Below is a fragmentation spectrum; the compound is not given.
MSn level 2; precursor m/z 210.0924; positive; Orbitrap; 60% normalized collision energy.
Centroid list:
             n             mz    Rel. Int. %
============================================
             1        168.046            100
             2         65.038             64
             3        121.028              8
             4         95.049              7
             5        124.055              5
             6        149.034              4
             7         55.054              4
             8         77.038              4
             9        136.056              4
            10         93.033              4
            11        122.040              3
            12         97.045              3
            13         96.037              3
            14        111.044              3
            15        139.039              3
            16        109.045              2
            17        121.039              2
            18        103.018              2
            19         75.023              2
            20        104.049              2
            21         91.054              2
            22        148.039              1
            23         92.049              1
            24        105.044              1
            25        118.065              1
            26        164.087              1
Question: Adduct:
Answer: [M+H]+
Question: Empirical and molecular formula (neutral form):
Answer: C11H12FNO2
Question: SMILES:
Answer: O=C(O)c1ccc(N2CCCC2)c(F)c1
Question: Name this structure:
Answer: 3-fluoro-4-pyrrolidinobenzoic acid
